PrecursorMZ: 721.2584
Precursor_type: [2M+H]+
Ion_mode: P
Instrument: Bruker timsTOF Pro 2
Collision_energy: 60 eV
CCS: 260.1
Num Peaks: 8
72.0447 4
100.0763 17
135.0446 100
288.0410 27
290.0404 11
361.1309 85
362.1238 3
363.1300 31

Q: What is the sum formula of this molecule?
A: C19H21ClN2O3
Q: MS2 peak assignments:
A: 361.1309 C19H22ClN2O3+; 135.0446 C8H7O2+; 100.0763 C5H10NO+; 72.0447 C3H6NO+
Q: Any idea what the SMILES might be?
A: CCN(CC)C(=O)c1ccc(NC(=O)c2ccccc2OC)cc1Cl
